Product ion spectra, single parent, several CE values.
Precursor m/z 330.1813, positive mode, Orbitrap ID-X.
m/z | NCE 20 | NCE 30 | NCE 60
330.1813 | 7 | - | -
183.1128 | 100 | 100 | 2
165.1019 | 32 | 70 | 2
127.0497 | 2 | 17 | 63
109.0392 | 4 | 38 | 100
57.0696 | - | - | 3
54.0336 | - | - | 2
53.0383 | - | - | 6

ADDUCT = [M+H]+
FORMULA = C18H23N3O3
SMILES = C(C)(CC)n1nc(C(=O)N2CCOc3ccc(OC)cc32)cc1C
